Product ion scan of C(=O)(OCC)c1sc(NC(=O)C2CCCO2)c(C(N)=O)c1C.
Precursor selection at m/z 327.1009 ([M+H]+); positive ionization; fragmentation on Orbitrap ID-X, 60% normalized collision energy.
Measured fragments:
41.0384[0.070]; 43.0541[0.087]; 71.0488[1.000]; 91.0539[0.079]; 110.0057[0.031]; 140.0162[0.119]; 158.0271[0.039]; 165.9955[0.240]; 183.0222[0.102]; 184.0062[0.333]; 209.0015[0.066]; 212.0376[0.082]
